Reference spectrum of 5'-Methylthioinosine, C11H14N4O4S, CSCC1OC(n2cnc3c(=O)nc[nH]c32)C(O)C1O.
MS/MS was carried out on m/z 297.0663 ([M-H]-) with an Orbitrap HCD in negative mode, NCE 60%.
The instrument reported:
strong (>30%): 135.031
medium (5-30%): 92.025 108.020 126.031
